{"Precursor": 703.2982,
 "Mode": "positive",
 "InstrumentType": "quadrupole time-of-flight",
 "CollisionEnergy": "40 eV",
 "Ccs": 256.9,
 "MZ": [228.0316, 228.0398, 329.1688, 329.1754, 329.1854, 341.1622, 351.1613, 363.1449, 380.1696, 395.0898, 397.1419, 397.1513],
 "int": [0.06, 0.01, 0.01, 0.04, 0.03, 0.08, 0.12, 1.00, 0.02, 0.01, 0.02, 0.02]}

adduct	[2M+Na]+
formula	C18H20N4O3
rdbe	11
smiles	COc1nc(C(=O)N2CCC3C(C2)NC(=O)N3C)cc2ccccc12
name	(3aR,7aS)-5-(1-methoxyisoquinoline-3-carbonyl)-1-methyl-octahydro-1H-imidazo[4,5-c]pyridin-2-one
